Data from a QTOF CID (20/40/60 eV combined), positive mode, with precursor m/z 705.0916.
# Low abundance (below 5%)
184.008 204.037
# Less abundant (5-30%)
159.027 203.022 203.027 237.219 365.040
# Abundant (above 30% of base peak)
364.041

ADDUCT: [2M+Na]+
NEUTRAL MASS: 341.0504
FORMULA: C13H15N3O4S2
NAME: 1-(1,1-dioxo-1lambda6-thiolan-3-yl)-3-(6-methoxy-1,3-benzothiazol-2-yl)urea
SMILES: c1c(OC)ccc2nc(NC(=O)NC3CCS(=O)(=O)C3)sc12
